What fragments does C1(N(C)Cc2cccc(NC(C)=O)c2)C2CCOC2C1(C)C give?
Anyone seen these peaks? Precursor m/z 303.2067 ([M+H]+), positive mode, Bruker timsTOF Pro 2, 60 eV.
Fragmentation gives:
abundant | 106.066
less abundant | 77.040, 79.055, 91.055, 148.077
low abundance | 83.050, 95.086, 97.066, 105.071, 107.050
